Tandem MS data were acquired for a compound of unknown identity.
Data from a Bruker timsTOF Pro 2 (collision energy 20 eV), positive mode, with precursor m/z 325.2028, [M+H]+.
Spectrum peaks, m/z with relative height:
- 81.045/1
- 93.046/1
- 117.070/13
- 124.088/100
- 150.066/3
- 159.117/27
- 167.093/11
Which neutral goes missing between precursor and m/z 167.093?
C12H14
Deduce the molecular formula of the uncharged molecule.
C19H24N4O
Total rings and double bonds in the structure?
10
Which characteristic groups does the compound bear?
urea; benzene ring
Compound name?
1-methyl-3-{6-methyl-6,7,8,9-tetrahydro-5H-benzo[7]annulen-5-yl}-1-[(pyrazin-2-yl)methyl]urea
Suggested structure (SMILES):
CC1CCCc2ccccc2C1NC(=O)N(C)Cc1cnccn1
